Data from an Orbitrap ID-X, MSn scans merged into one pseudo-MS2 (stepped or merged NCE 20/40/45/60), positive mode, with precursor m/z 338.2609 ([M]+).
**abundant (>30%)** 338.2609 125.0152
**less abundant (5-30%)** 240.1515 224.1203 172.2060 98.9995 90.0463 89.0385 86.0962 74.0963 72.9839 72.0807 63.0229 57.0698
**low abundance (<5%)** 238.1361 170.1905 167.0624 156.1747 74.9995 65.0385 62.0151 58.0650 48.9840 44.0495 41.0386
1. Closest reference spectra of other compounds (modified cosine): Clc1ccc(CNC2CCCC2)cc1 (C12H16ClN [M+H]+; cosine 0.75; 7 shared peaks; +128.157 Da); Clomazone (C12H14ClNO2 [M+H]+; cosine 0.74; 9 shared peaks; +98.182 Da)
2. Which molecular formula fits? C21H37ClN+
3. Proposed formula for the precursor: C21H37ClN+
4. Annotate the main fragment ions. 240.1515 C14H23ClN+; 172.2060 C11H26N+; 125.0152 C7H6Cl+; 89.0385 C7H5+; 86.0962 C5H12N+
5. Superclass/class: Benzene and substituted derivatives / Phenylbutylamines
6. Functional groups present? quaternary ammonium, benzene ring, aryl chloride
7. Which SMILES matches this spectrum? CCCCCCC[N+](CC)(CC)CCCCc1ccc(Cl)cc1
8. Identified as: Clofilium
